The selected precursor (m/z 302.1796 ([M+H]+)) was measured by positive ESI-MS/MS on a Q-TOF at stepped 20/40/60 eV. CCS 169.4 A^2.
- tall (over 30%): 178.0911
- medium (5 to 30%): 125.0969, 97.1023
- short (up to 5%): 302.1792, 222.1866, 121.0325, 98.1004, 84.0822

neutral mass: 301.1712
precursor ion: C15H28NO3S+
fragments: 178.0911 C7H16NO2S+, 125.0969 C8H13O+, 97.1023 C7H13+, 84.0822 C5H10N+
formula: C15H27NO3S
rdbe: 3
smiles: CC(CS(C)(=O)=O)N(C(=O)CC1CCCCC1)C1CC1
